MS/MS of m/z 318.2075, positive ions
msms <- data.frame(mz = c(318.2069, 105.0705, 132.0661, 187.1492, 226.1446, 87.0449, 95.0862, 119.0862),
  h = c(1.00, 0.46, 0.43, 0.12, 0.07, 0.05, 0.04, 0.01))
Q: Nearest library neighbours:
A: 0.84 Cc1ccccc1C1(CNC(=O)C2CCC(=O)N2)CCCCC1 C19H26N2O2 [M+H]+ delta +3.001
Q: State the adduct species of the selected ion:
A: [M+H]+
Q: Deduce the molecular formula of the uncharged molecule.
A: C19H27NO3
Q: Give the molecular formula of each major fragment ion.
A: 226.1446 C12H20NO3+, 187.1492 C14H19+, 132.0661 C5H10NO3+, 105.0705 C8H9+, 95.0862 C7H11+, 87.0449 C4H7O2+
Q: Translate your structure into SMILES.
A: Cc1cccc(C2(CNC(=O)C3COCCO3)CCCCC2)c1
Q: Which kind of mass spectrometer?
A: Bruker timsTOF Pro 2
Q: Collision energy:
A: 20 eV
Q: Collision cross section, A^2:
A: 177.0
